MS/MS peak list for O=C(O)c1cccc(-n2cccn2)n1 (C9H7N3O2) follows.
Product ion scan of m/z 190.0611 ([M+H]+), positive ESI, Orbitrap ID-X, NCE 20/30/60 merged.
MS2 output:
                   mz    Relative intensity                   Ion
              162.066                   999              C8H8N3O+
              190.061                   593             C9H8N3O2+
              117.045                   424
              135.055                   250
               90.034                   189                C6H4N+
              144.055                   151               C8H6N3+
               63.023                    62                 C5H3+
              108.044                    42               C6H6NO+
               69.044                    41               C3H5N2+
              143.048                    36               C8H5N3+
